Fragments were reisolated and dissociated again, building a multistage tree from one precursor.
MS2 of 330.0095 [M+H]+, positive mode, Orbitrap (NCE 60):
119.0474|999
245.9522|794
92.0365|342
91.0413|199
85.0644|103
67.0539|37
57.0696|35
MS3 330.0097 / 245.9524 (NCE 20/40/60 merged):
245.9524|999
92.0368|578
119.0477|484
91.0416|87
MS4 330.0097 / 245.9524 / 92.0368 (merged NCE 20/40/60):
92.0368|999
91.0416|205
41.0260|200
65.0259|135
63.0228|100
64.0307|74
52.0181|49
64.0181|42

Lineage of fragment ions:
C11H13IN3O+, minus C5H8O gives C6H5IN3+
Formula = C11H12IN3O
Smiles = c12cccnc1c(I)nn2C1CCCCO1
